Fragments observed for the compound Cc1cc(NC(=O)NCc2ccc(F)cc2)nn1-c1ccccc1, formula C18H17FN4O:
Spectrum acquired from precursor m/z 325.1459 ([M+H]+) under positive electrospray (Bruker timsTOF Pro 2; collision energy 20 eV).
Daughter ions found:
strong (>30%): 109.045 [C7H6F+] 282.141 308.120 [C18H15FN3O+] 325.146 [C18H18FN4O+]
medium (5-30%): 200.082 [C11H10N3O+] 212.082 [C12H10N3O+] 278.101
Collision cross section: 182.0
